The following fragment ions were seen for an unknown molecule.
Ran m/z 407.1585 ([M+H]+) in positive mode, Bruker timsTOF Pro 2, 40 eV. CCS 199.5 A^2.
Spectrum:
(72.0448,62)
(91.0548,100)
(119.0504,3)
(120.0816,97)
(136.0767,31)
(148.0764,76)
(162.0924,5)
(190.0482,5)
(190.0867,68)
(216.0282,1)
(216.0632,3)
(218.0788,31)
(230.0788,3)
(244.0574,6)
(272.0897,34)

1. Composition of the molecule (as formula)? C21H21F3N2O3
2. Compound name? N-{3-oxo-3-[6-(trifluoromethoxy)-1,2,3,4-tetrahydroquinolin-1-yl]propyl}-2-phenylacetamide
3. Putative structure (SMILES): O=C(Cc1ccccc1)NCCC(=O)N1CCCc2cc(OC(F)(F)F)ccc21
